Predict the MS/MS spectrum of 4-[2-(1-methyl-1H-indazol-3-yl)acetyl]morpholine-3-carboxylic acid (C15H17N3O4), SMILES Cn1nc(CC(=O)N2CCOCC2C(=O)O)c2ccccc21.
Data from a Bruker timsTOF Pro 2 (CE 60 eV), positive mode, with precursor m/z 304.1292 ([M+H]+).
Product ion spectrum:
S, 30-100%: 91.0552	118.0660	145.0768
M, 5-30%: 86.0613	117.0582
W, 0-5%: 102.0473	116.0512
Ion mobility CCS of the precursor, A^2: 169.5
